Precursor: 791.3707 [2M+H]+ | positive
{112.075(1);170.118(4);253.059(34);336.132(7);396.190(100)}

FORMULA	C20H24F3N3O2
PRECURSOR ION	C40H49F6N6O4+
FRAGMENTS	336.132 C17H17F3N3O+, 253.059 C12H8F3N2O+, 170.118 C9H16NO2+
SMILES	CCCOC1CCCN(C(=O)c2cnn(-c3cccc(C(F)(F)F)c3)c2C)C1
INSTRUMENT	Bruker timsTOF Pro 2
COLLISION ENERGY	40 eV
CCS	273.9
